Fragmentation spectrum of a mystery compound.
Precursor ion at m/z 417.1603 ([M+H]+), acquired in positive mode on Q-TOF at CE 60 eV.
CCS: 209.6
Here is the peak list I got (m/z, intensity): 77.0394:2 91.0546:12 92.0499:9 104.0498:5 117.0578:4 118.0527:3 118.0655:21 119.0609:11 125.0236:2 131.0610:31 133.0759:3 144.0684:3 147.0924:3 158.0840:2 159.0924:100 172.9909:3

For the [M+H]+ case the neutral comes to 417.1603 - 1.0073 = 416.1530 Da.
Formula: C20H24N4O4S, +2.9 ppm, RDBE 11 (one of 170 candidates at 10 ppm).
Consistent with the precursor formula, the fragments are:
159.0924 C10H11N2+, loss of C10H14N2O4S
144.0684 C9H8N2+, loss of C11H17N2O4S
133.0759 C8H9N2+, loss of C12H16N2O4S
131.0610 C8H7N2+, loss of C12H18N2O4S
119.0609 C7H7N2+, loss of C13H18N2O4S
92.0499 C6H6N+, loss of C14H19N3O4S
Proposed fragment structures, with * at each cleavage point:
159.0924 *Cc1nc2ccccc2n1CC
144.0684 *c1nc2ccccc2n1CC
119.0609 *c1nc2ccccc2n1*
Assigned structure Cc1oc(C(=O)NCc2nc3ccccc3n2CC)cc1S(=O)(=O)N1CCCC1; molecular formula C20H24N4O4S.
